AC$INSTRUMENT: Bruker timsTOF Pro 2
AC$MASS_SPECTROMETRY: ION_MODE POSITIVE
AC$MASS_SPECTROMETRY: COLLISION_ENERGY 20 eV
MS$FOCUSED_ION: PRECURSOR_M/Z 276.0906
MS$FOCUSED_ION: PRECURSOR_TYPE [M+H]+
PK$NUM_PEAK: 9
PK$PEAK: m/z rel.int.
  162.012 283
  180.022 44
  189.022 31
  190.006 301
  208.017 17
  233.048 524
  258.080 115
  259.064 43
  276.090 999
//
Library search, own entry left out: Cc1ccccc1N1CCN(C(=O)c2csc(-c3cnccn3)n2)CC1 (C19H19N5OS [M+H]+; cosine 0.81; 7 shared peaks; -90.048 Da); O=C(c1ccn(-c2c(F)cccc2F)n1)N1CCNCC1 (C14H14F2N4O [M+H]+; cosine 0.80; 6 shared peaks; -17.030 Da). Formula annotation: C14H14ClN3O. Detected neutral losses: H3N (ammonia) to 259.064, H2O (water) to 258.080. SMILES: O=C(c1nc2ccccc2cc1Cl)N1CCNCC1. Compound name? 3-chloro-2-(piperazine-1-carbonyl)quinoline.
